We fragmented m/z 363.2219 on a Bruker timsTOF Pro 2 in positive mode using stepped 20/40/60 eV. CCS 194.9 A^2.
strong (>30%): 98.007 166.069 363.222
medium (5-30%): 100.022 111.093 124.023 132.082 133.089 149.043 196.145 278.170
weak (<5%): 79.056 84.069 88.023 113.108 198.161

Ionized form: [M+H]+. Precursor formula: C19H31N4OS+. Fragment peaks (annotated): 278.170 C15H24N3S+, 196.145 C10H18N3O+, 166.069 C9H12NS+, 149.043 C9H9S+, 124.023 C6H6NS+, 111.093 C6H11N2+, 100.022 C4H6NS+, 98.007 C4H4NS+. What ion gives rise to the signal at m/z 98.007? C4H4NS+. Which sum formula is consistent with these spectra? C19H30N4OS. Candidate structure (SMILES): C1CN(Cc2cnc(C3CCCC3)s2)CCN1C(C)C(=O)NC1CC1. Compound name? 2-{4-[(2-cyclopentyl-1,3-thiazol-5-yl)methyl]piperazin-1-yl}-N-cyclopropylpropanamide.
